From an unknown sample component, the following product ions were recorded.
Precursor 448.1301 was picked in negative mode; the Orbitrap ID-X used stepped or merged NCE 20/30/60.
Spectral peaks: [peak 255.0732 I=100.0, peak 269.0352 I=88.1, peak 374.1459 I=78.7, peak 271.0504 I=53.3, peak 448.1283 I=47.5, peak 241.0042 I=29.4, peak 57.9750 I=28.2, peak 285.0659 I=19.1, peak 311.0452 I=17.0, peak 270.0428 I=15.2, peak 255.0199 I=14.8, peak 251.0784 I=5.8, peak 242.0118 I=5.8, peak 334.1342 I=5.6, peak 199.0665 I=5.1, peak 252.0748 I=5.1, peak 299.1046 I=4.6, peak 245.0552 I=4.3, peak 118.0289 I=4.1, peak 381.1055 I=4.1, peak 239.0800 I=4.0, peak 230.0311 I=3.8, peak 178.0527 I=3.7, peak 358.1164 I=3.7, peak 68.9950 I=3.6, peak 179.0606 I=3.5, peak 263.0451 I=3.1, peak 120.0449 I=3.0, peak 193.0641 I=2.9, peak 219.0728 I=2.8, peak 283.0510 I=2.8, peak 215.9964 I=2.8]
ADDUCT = [M-H]-
FORMULA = C22H22F3N3O2S
SMILES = COc1ccc(CNC(=O)CSc2nc3c(c(C(F)(F)F)c2C#N)CCCCC3)cc1
